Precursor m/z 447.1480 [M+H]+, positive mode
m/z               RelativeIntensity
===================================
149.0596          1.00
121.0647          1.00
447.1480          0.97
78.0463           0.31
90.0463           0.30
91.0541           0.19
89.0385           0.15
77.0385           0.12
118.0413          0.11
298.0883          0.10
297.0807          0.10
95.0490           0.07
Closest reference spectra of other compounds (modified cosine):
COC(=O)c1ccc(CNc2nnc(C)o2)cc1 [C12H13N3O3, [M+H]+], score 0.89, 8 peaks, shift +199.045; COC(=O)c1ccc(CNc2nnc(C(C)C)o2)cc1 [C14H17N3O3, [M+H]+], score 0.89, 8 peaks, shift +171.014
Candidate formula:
C24H22N4O3S
Anyone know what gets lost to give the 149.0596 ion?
C15H14N4OS
Fingerprint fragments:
91.0541 = benzyl/tropylium; 77.0385 = phenyl
List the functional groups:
ester; methoxy; benzene ring; pyrrolidine; thiazole
Resolved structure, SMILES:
COC(=O)c1ccc(Cn2nc(-c3ccccc3)c3sc(N4CCCC4)nc3c2=O)cc1
Instrument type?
Orbitrap ID-X, MSn scans merged into one pseudo-MS2
Collision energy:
merged NCE 20/40/45/60
